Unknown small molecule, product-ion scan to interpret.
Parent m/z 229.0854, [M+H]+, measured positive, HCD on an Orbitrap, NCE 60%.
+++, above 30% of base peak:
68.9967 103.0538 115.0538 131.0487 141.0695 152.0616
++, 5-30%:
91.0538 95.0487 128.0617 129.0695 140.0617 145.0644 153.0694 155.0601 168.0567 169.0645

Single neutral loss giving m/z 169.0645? C2H4O2
Substructure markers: 91.0538 = benzyl/tropylium
Which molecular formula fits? C14H12O3
Total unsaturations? 9
Can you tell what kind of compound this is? Phenylpropanoids and polyketides / Kavalactones
Connectivity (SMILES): COc1cc(C=Cc2ccccc2)oc(=O)c1
Structure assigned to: Desmethoxyyangonin
Most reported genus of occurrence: Piper
